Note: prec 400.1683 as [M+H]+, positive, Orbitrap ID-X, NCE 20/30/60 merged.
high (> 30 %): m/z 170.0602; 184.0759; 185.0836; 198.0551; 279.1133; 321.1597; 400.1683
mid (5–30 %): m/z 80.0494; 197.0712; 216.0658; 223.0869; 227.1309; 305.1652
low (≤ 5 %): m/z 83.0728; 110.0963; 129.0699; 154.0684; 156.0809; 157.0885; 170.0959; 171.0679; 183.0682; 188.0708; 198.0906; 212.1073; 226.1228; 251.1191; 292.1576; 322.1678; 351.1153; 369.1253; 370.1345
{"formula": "C21H25N3O3S", "smiles": "CN=S1(=O)CCCC2(CCCN2C(=O)c2cccc(Oc3ccccn3)c2)C1"}
